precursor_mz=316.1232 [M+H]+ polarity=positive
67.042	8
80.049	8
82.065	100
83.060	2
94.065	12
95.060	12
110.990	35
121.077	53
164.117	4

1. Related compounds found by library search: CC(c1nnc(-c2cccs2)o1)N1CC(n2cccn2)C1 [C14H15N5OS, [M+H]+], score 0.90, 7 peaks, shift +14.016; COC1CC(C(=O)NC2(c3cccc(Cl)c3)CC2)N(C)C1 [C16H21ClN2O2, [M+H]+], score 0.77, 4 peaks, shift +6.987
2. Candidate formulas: C15H23ClNO2P (+1.4 ppm), C15H17N5OS (+1.7 ppm), C11H22FNO6S (+2.3 ppm), C15H14FN5O2 (+8.8 ppm); 43 CHNOPSFCl formulas within 10 ppm
3. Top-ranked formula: C15H17N5OS
4. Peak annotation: 121.077 C7H9N2+, 95.060 C5H7N2+, 94.065 C6H8N+, 82.065 C5H8N+, 80.049 C5H6N+
5. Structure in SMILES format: Cc1cnn(C2CN(C(C)c3nnc(-c4cccs4)o3)C2)c1
6. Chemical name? 2-{1-[3-(4-methyl-1H-pyrazol-1-yl)azetidin-1-yl]ethyl}-5-(thiophen-2-yl)-1,3,4-oxadiazole
7. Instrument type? Bruker timsTOF Pro 2
8. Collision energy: 60 eV
9. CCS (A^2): 173.3
